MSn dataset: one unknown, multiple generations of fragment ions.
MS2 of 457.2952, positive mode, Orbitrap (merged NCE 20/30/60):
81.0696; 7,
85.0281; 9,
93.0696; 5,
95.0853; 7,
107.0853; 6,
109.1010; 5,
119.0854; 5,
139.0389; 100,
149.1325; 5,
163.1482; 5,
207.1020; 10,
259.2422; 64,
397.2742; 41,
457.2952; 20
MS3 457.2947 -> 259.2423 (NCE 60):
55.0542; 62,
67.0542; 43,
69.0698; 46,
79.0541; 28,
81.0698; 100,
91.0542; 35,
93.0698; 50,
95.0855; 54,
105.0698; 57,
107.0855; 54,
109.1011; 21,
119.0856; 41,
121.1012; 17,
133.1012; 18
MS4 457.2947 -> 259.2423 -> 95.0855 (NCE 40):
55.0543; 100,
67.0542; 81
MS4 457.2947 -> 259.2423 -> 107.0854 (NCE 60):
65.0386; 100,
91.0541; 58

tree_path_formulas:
C28H41O5+ -(C9H10O5)-> C19H31+ -(C12H20)-> C7H11+
C28H41O5+ -(C9H10O5)-> C19H31+ -(C11H20)-> C8H11+
Q: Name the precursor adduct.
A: [M+H]+
Q: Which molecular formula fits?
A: C28H40O5
Q: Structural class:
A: Naphthopyrans
Q: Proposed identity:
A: Chevalone C
Q: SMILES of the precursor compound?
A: CC(=O)OC1CCC2(C)C(CCC3(C)C4Cc5c(oc(C)cc5=O)OC4(C)CCC32)C1(C)C
